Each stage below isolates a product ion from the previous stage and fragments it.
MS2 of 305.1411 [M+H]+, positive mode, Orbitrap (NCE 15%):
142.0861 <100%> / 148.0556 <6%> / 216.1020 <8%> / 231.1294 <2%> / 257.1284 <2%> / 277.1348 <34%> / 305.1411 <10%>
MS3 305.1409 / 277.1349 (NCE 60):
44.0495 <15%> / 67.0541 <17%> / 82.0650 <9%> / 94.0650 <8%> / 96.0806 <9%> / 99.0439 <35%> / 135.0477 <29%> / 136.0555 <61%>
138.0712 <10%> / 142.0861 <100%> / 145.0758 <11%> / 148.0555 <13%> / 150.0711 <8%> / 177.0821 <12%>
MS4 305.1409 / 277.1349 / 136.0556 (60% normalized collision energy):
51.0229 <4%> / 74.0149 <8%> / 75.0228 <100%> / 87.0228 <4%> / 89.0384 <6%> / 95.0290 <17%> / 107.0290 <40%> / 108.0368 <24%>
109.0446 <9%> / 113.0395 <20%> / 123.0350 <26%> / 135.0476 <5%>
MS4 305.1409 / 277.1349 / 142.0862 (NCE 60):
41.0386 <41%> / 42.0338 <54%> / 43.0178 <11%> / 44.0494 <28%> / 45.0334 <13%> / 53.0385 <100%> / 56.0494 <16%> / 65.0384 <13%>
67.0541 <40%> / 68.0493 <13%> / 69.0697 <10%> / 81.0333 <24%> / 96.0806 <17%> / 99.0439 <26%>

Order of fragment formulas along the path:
C15H18FN4O2+, minus N2 gives C15H18FN2O2+, minus C8H6FN gives C7H12NO2+
formula	C15H17FN4O2
smiles	O=C(O)C1CCN(Cc2cnnn2-c2ccccc2F)CC1
